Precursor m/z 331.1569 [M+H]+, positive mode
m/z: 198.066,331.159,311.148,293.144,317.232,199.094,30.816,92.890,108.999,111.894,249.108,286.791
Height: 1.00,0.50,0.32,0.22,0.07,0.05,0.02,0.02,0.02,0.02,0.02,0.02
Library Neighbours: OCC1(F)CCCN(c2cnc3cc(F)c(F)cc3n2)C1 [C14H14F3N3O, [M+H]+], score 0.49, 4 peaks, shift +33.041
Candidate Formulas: C17H19FN4O2 (+1.3 ppm), C10H27N4O4PS (+1.7 ppm), C20H18N4O (+4.7 ppm), C16H23FO6 (+5.3 ppm); 51 CHNOPSFCl formulas within 10 ppm
Formula: C17H19FN4O2
Smiles: O=C(c1cccc(Nc2cnccn2)c1)N1CCCC(F)(CO)C1
Name: (3-fluoro-1-{3-[(pyrazin-2-yl)amino]benzoyl}piperidin-3-yl)methanol
Instrument: Bruker timsTOF Pro 2
Collision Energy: 20 eV
Ccs: 166.2
